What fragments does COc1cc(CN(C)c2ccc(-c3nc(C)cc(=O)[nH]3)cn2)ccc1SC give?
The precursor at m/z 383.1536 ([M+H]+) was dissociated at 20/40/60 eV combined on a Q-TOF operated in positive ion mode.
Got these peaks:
383.1536 / 39, 229.1087 / 6, 215.0935 / 3, 169.0500 / 6, 167.0532 / 100, 152.0295 / 18, 151.0218 / 13, 119.0497 / 2,
107.0498 / 6, 91.0545 / 3
Collision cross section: 197.3
